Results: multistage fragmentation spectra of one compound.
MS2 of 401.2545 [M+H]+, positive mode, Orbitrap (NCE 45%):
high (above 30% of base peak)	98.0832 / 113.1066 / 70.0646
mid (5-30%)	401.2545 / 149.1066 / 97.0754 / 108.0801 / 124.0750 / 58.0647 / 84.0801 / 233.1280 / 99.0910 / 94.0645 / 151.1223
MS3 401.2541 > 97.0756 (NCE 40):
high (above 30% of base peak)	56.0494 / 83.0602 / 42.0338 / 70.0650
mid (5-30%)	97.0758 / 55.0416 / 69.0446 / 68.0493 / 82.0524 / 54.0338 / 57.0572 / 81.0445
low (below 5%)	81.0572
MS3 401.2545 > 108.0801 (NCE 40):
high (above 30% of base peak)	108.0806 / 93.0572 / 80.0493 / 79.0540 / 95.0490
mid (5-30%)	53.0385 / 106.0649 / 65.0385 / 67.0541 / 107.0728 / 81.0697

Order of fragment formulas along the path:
C22H33N4O3+ -(C17H24N2O3)-> C5H9N2+
C22H33N4O3+ -(C15H23N3O3)-> C7H10N+
FORMULA: C22H32N4O3
SMILES: CN1CCN(CC#CCOC2CCN(C(=O)c3noc4c3CCCC4)CC2)CC1
